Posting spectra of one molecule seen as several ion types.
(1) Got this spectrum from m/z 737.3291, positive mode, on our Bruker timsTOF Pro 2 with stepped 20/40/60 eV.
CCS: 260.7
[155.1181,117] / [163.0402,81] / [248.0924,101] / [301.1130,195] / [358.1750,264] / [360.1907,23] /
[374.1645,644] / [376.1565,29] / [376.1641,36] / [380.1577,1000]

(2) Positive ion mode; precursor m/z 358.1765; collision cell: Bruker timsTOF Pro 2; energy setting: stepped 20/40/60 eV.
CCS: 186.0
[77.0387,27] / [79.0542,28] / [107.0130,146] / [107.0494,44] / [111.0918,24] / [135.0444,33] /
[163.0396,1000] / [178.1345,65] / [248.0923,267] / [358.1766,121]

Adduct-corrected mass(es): 357.1699 from 737.3291 as [2M+Na]+, 357.1692 from 358.1765 as [M+H]+.
Which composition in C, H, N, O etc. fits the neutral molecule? C19H23N3O4. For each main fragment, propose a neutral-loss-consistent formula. from the [2M+Na]+ precursor, 380.1577 C19H23N3NaO4+, 248.0924 C13H14NO4+, 163.0402 C9H7O3+, 155.1181 C8H15N2O+. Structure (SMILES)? c1(C2OCCC2NC(=O)c2cccc3c2OCCO3)c(C)nn(C)c1C.
